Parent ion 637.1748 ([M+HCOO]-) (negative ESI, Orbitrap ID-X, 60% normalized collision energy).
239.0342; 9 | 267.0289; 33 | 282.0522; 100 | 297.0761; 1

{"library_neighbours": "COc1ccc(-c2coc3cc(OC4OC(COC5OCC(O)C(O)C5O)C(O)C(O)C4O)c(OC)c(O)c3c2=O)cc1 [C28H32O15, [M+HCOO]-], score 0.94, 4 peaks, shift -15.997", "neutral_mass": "592.1792", "formula": "C28H32O14", "fragments": "282.0522 C16H10O5-", "class": "Isoflavonoid O-glycosides", "smiles": "COc1ccc(-c2coc3c(OC)c(OC4OC(COC5OCC(O)(CO)C5O)C(O)C(O)C4O)ccc3c2=O)cc1", "main_genus": "Glycosmis"}
